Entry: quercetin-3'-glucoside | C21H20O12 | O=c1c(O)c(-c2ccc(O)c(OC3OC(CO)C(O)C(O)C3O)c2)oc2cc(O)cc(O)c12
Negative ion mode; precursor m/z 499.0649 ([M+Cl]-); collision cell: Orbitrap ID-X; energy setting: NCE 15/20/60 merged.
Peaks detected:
+++ (30-100%): 463.087, 178.998, 151.003.
